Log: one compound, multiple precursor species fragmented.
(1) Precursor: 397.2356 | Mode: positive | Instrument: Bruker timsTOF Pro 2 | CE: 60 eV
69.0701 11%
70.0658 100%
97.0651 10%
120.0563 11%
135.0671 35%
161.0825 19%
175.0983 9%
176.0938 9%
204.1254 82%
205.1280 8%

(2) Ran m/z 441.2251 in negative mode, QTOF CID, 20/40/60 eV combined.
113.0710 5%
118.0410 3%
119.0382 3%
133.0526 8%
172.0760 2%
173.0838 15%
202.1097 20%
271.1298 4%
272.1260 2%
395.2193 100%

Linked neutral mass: 396.2283 from 397.2356 as [M+H]+, 396.2269 from 441.2251 as [M+HCOO]-
FORMULA: C21H28N6O2
FRAGMENTS: from the [M+H]+ precursor, 204.1254 C10H14N5+; 161.0825 C8H9N4+; 135.0671 C6H7N4+; 120.0563 C6H6N3+; 70.0658 C4H8N+
SMILES: C1CCCC1C(=O)N1CCCC1C(=O)N1CCC(Nc2ccc3nccn3n2)C1
